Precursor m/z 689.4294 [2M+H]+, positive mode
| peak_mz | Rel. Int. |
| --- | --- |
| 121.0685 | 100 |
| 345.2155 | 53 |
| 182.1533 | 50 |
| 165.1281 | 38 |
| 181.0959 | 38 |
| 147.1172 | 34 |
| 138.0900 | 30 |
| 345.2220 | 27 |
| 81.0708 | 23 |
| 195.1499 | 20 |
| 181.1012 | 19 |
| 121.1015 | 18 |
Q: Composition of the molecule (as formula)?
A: C20H28N2O3
Q: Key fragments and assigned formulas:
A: 345.2155 C20H29N2O3+, 195.1499 C11H19N2O+, 182.1533 C11H20NO+, 181.0959 C9H13N2O2+, 165.1281 C11H17O+, 147.1172 C11H15+, 138.0900 C8H12NO+, 81.0708 C6H9+
Q: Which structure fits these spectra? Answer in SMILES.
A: CC(NC(=O)N1CC2(CCC2)C1C1CCOCC1)c1cccc(O)c1
Q: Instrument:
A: Bruker timsTOF Pro 2
Q: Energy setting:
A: stepped 20/40/60 eV
Q: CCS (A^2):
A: 265.2
